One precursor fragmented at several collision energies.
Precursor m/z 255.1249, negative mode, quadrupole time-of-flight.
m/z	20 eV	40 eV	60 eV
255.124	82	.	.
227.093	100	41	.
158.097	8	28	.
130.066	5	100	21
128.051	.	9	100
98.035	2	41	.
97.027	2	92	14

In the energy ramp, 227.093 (C12H11N4O-) starts as the base peak and 128.051 (C9H6N-) ends as it.
ADDUCT: [M-H]-
FRAGMENTS: 227.093 C12H11N4O-, 158.097 C11H12N-, 130.066 C9H8N-, 128.051 C9H6N-, 98.035 C3H4N3O-, 97.027 C3H3N3O-
FORMULA: C14H16N4O
SMILES: O=c1nc(CN2CC3(CCC3)c3ccccc32)[nH][nH]1
NAME: 5-({1',2'-dihydrospiro[cyclobutane-1,3'-indol]-1'-yl}methyl)-2,3-dihydro-1H-1,2,4-triazol-3-one
